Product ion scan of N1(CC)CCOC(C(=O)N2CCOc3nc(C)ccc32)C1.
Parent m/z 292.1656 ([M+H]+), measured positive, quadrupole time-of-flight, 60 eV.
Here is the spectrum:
{"peak_list": [[80.0496, 0.081, "C5H6N+"], [84.0811, 1.000, "C5H10N+"], [85.0528, 0.110, "C4H7NO+"], [86.0966, 0.285, "C5H12N+"], [92.0495, 0.110, "C6H6N+"], [114.0919, 0.404, "C6H12NO+"], [133.0761, 0.078, "C8H9N2+"], [151.0864, 0.135, "C8H11N2O+"]]}
